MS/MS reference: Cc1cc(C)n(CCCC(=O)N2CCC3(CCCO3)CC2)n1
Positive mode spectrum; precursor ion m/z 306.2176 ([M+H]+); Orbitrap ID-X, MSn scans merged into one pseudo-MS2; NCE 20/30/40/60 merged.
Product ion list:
41.0387 <10>, 56.0131 <10>, 69.0334 <22>, 97.0760 <31>, 98.0600 <26>, 137.1073 <34>, 165.1023 <50>, 210.1490 <100>
